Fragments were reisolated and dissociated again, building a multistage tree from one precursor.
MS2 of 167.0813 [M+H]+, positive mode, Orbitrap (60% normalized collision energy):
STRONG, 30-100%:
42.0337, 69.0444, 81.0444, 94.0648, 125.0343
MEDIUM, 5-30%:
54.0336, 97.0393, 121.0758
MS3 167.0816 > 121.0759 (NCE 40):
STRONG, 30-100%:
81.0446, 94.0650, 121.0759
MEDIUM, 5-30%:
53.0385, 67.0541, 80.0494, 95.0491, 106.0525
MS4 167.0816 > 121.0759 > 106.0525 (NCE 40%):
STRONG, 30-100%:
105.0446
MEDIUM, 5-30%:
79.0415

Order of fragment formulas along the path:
C8H11N2O2+ -(CH2O2)-> C7H9N2+ -(CH3)-> C6H6N2+
{"formula": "C8H10N2O2", "smiles": "C1CCc2c(C(=O)O)cnn2C1"}
